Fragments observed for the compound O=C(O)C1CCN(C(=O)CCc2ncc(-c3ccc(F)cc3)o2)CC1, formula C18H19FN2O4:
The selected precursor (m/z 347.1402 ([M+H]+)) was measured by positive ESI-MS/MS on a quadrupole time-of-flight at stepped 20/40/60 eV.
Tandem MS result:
87.0924 10%
101.0392 6%
107.0497 5% C7H7O+
121.0455 68%
123.0246 4%
130.0871 2% C6H12NO2+
135.0610 5%
176.0512 69% C10H7FNO+
190.0668 5% C11H9FNO+
203.1184 13%
204.1217 7%
218.0620 100% C12H9FNO2+
347.1404 59% C18H20FN2O4+
CCS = 185.2
